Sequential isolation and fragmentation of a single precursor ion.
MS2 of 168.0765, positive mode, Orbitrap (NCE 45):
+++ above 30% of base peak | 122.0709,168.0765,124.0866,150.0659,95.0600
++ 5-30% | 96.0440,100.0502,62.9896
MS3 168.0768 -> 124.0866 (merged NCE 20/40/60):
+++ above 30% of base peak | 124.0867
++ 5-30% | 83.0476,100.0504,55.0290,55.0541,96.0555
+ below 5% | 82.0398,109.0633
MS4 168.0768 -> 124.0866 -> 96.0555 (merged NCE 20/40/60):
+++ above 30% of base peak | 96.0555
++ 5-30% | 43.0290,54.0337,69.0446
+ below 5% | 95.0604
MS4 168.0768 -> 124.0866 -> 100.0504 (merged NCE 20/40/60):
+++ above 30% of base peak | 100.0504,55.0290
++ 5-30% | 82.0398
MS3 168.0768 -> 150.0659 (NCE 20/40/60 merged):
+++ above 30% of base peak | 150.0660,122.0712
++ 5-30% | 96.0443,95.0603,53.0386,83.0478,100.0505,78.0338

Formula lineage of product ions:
C7H10N3O2+ -(CO2)-> C6H10N3+ -(C2H4)-> C4H6N3+
C7H10N3O2+ -(H2O)-> C7H8N3O+
{"adduct": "[M+H]+", "formula": "C7H9N3O2", "smiles": "O=C(O)C1CCc2nncn2C1"}
